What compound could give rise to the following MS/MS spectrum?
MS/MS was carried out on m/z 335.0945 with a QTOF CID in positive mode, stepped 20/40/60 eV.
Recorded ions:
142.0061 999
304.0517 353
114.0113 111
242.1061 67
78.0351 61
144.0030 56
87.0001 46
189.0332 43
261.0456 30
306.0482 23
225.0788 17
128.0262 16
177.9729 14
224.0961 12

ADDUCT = [M+H]+
FORMULA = C12H19ClN4O3S
NAME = {[1-(4-chloro-1-methyl-1H-pyrrole-2-carbonyl)piperidin-4-yl]sulfamoyl}(methyl)amine
SMILES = CNS(=O)(=O)NC1CCN(C(=O)c2cc(Cl)cn2C)CC1
